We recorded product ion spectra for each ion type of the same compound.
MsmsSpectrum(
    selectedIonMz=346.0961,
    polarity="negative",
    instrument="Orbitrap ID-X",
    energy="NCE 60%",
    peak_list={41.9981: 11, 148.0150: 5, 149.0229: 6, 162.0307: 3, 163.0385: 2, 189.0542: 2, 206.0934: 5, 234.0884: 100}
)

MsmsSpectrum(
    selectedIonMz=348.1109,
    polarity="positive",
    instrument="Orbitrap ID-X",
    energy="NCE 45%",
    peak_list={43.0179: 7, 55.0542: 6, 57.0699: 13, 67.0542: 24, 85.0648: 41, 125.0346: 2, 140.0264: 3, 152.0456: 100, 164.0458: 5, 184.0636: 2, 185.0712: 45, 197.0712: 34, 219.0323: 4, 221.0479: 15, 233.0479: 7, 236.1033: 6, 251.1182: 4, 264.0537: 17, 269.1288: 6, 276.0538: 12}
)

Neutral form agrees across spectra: 347.1034 from 346.0961 as [M-H]-; 347.1036 from 348.1109 as [M+H]+.
1. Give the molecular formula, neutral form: C17H18ClN3O3
2. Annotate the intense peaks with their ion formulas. from the [M+H]+ precursor, 197.0712 C12H9N2O+, 185.0712 C11H9N2O+, 152.0456 C6H6N3O2+, 85.0648 C5H9O+, 67.0542 C5H7+
3. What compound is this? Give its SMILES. C1CCOC1CN1CC2=C(C1=O)C(c1ccccc1Cl)NC(=O)N2
